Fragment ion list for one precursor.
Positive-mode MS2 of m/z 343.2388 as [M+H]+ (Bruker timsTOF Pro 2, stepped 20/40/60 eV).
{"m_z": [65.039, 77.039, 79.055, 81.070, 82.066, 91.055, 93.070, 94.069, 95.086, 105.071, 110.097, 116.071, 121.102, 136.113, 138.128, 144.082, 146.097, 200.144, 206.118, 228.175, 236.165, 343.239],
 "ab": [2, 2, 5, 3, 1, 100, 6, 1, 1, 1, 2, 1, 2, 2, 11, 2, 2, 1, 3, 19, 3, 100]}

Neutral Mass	342.2307
Precursor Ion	C21H31N2O2+
Fragments	228.175 C16H22N+; 138.128 C9H16N+; 93.070 C7H9+; 91.055 C7H7+; 79.055 C6H7+
Diagnostic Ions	91.055 = benzyl/tropylium, 77.039 = phenyl
Formula	C21H30N2O2
Rdbe	8
Groups	amide; tertiary amine; benzene ring; piperidine
Name	rac-N-[(7R,8S)-6-benzyl-7-methyl-6-azaspiro[3.5]nonan-8-yl]-2-(oxetan-3-yl)acetamide
Smiles	CC1C(NC(=O)CC2COC2)CC2(CCC2)CN1Cc1ccccc1
